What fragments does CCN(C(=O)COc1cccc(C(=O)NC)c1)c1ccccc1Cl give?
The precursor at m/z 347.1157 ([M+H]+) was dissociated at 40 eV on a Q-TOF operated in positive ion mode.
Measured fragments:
77.039:23[C6H5+] 79.054:57[C6H7+] 105.034:19[C7H5O+] 107.050:52[C7H7O+] 118.066:35[C8H8N+] 127.019:20[C9H3O+] 134.061:18[C8H8NO+] 135.044:23[C8H7O2+] 136.076:30[C8H10NO+] 140.027:21[C7H7ClN+] 146.061:30[C9H8NO+] 154.042:100[C8H9ClN+] 161.084:45 162.092:86[C10H12NO+] 164.071:17[C9H10NO2+] 168.058:48[C9H11ClN+] 316.074:54[C17H15ClNO3+]
